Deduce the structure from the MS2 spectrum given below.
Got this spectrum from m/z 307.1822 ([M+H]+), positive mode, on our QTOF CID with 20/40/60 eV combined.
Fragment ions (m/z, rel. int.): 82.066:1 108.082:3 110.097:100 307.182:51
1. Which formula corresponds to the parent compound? C17H23FN2O2
2. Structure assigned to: N-[2-fluoro-4-(propan-2-yloxy)phenyl]-hexahydro-1H-pyrrolizine-7a-carboxamide
3. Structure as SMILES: CC(C)Oc1ccc(NC(=O)C23CCCN2CCC3)c(F)c1
